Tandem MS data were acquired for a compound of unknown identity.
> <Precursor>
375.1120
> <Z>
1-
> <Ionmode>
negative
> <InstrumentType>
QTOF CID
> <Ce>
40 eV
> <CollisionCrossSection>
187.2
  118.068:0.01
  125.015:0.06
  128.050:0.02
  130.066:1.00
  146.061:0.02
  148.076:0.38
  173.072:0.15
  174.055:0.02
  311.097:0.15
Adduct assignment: [M+HCOO]-
Determine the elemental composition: C18H19ClN2O2
Canonical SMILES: O=C(NCCc1ccccc1Cl)NC1c2ccccc2CC1O
